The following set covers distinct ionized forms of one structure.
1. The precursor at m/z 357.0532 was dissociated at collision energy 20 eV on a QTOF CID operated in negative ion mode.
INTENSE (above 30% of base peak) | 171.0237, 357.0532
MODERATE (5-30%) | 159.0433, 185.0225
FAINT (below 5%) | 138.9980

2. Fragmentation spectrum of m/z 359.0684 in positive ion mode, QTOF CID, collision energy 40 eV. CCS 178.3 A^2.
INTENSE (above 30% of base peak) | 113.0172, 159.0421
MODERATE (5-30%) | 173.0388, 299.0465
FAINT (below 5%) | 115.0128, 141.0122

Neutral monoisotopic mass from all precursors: 358.0605 from 357.0532 as [M-H]-; 358.0611 from 359.0684 as [M+H]+.
formula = C15H13F3N2O3S
fragments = from the [M-H]- precursor, 185.0225 C9H4F3O-, 171.0237 C6H7N2O2S-, 159.0433 C8H6F3-
smiles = COC(=O)Cc1csc(NC(=O)Cc2cccc(C(F)(F)F)c2)n1
